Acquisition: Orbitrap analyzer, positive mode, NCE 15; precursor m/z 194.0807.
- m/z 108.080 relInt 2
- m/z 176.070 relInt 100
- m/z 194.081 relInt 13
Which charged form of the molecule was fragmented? [M+H]+. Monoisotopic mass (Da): 193.0739. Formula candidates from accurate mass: C8H13F2NS (-1.3 ppm), C5H12ClN5O (+2.0 ppm), C10H11NO3 (-2.4 ppm). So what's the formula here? C10H11NO3. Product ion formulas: 176.070 C10H10NO2+. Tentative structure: CC(=O)Nc1cc(C(=O)O)ccc1C. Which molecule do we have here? 3-acetamido-4-methylbenzoic acid.
